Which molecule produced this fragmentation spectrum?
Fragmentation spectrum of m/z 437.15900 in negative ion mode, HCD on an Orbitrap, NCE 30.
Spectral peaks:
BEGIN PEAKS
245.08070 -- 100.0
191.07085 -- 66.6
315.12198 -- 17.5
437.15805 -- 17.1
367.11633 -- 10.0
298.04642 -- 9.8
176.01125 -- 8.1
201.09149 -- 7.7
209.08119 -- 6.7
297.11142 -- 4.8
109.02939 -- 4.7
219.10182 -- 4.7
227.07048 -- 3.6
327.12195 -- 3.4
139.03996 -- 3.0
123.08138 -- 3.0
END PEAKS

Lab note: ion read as [M-H]-, so M = 437.15900 + 1.0073 = 438.1663 Da.
With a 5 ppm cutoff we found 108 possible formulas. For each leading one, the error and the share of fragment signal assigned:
C18H23FN6O6 -0.1 ppm, 100%
C18H29ClF2N4O2S -1.2 ppm, 100%
C25H26O7 -3.6 ppm, 100%
Candidate C25H26O7 preferred (-3.6 ppm, RDBE 13); candidates such as C18H23FN6O6 achieve the same coverage only with more heteroatom kinds.
Fragments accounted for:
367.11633 C21H19O6-, loss of C4H6O
315.12198 C18H19O5-, loss of C7H6O2
298.04642 C16H10O6-, loss of C9H15O
245.08070 C14H13O4-, loss of C11H12O3
201.09149 C13H13O2-, loss of C12H12O5
Structural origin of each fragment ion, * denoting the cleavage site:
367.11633 *Cc1c(O)cc(O)c2c(=O)c(CC=C(C)C)c(-c3ccc(O)cc3O)oc12
245.08070 *c1oc2c(*)c(O)cc(O)c2c(=O)c1CC=C(C)C
Compound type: Phenylpropanoids and polyketides > Flavonoids > Flavones
Pretty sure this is C(C)(C)=CCc1c(-c2ccc(O)cc2O)oc2c(CC(O)C(=C)C)c(O)cc(O)c2c1=O - formula checks out as C25H26O7.
